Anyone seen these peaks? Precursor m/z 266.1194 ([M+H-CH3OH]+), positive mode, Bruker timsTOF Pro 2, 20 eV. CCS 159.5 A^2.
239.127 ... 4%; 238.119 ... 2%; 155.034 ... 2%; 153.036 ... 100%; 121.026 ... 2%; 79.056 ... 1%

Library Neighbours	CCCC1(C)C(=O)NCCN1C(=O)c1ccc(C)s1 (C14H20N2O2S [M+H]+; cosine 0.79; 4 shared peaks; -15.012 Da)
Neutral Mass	297.1376
Candidate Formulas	C10H24ClN5OS (-2.3 ppm), C15H20FNO4 (+2.4 ppm), C11H19N7OS (+3.9 ppm), C13H20ClN5O (+9.1 ppm); 25 CHNOPSFCl formulas within 10 ppm
Formula	C15H20FNO4
Smiles	COC(=O)C(CC(C)C)NC(=O)c1ccc(OC)c(F)c1
Name	methyl 2-[(3-fluoro-4-methoxyphenyl)formamido]-4-methylpentanoate
